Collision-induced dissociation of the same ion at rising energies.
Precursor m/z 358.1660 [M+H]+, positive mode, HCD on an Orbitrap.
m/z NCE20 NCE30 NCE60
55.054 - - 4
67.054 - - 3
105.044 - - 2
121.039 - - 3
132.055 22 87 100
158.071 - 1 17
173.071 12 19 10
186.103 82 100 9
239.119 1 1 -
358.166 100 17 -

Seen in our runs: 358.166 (C21H20N5O+) tops the low-energy scan, 132.055 (C7H6N3+) tops the high-energy scan.
- Top-ranked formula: C21H19N5O
- SMILES: N#Cc1ccnc(N2CCC(n3nc(-c4ccccc4)ccc3=O)CC2)c1
